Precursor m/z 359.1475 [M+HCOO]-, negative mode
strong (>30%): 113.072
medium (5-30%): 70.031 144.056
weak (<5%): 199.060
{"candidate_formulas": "C15H18N6O2 (+0.6 ppm), C12H19FN6O3 (-3.1 ppm), C10H24FN4O4P (-8.3 ppm); 36 CHNOPSFCl formulas within 10 ppm", "formula": "C15H18N6O2", "precursor_ion": "C16H19N6O4-", "fragments": "144.056 C8H6N3-, 113.072 C5H9N2O-, 70.031 C3H4NO-", "smiles": "NC(=O)C1CCN(C(=O)NCc2ccnc(-n3cccn3)c2)C1", "instrument": "Bruker timsTOF Pro 2", "collision_energy": "40 eV", "ccs": "188.8"}
